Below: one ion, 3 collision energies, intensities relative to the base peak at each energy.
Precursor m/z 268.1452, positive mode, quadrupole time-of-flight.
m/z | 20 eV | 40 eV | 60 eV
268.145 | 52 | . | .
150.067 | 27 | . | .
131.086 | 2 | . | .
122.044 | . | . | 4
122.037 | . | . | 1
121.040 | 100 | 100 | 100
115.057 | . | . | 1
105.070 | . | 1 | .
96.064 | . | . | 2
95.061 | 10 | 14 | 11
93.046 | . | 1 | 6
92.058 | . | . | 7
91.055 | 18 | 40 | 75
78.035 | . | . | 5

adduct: [M+H]+
fragments: 150.067 C7H8N3O+, 121.040 C6H5N2O+, 95.061 C5H7N2+, 91.055 C7H7+
formula: C16H17N3O
smiles: C(=O)(Nc1ccncc1)N1CC(C)C1c1ccccc1
